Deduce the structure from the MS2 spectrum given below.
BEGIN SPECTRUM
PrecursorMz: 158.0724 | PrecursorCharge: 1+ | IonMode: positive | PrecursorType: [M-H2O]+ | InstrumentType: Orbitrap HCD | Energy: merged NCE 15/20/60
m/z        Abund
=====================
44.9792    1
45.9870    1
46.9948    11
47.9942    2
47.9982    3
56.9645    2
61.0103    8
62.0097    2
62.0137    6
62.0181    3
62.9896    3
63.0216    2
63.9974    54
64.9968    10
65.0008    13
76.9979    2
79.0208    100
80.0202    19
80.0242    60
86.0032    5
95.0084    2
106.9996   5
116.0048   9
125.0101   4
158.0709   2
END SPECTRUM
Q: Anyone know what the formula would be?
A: C11H12O2
Q: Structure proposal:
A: Cc1ccccc1C1(C(=O)O)CC1
